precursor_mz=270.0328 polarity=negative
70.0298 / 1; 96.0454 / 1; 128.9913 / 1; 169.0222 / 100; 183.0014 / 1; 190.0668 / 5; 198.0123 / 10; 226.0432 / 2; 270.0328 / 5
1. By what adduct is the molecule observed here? [M-H]-
2. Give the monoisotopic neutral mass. 271.0411
3. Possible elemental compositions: C14H10NO3P (+0.9 ppm), C11H11FNO4P (-3.3 ppm), C12H11ClFNO3 (-4.0 ppm); 15 CHNOPSFCl formulas within 5 ppm
4. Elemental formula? C12H11ClFNO3
5. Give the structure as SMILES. CN1C(=O)CC(C(=O)O)C1c1ccc(Cl)c(F)c1
6. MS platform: Orbitrap ID-X
7. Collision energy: 30% (normalized)
